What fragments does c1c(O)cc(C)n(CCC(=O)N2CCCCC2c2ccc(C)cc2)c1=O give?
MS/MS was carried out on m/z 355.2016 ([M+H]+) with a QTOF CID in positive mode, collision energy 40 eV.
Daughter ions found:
# +++, over 30%
126.056
# ++, 5 to 30%
176.144 159.118 180.066 105.070
# +, up to 5%
131.086 230.155 84.081
